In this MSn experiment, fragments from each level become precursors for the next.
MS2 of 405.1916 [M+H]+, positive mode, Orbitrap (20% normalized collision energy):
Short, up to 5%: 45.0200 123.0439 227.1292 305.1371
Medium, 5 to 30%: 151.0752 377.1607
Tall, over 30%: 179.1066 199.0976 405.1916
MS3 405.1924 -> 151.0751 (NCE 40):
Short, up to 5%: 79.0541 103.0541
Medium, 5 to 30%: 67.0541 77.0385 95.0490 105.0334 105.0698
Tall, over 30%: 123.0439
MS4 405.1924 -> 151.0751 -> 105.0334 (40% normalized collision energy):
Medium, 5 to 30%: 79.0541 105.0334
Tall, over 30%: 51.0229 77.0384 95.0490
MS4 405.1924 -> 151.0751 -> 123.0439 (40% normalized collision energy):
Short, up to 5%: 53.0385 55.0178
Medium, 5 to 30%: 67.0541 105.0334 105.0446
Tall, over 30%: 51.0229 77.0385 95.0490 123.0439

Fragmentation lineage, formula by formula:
C23H25N4O3+ -(C14H14N4O)-> C9H11O2+ -(C2H6O)-> C7H5O+
C23H25N4O3+ -(C14H14N4O)-> C9H11O2+ -(C2H4)-> C7H7O2+
{"formula": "C23H24N4O3", "smiles": "CCOc1ccc(Cc2nc(-c3cccc(-c4ccnn4C)c3)no2)cc1OCC", "name": "5-[(3,4-DIETHOXYPHENYL)METHYL]-3-[3-(1-METHYL-1H-PYRAZOL-5-YL)PHENYL]-1,2,4-OXADIAZOLE"}
